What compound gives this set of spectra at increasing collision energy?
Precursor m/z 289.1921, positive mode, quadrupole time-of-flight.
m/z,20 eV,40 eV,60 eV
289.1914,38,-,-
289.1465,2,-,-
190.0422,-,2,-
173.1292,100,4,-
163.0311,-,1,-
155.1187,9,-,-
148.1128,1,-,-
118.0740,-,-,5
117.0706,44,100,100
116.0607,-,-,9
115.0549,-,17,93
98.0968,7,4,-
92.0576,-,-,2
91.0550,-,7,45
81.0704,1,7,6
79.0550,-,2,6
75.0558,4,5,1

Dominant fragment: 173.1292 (C8H17N2O2+) at low energy, 117.0706 (C9H9+) at high energy.
ADDUCT	[M+H]+
FORMULA	C17H24N2O2
SMILES	c12ccccc1C(N(C)C(=O)NC1CCC(O)CC1)CC2
